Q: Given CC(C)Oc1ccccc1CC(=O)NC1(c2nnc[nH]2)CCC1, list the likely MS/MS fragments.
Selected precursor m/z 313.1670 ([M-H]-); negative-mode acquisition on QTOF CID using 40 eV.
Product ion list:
68.026 9
106.042 5
109.052 93
120.056 28
137.083 100
Collision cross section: 175.9
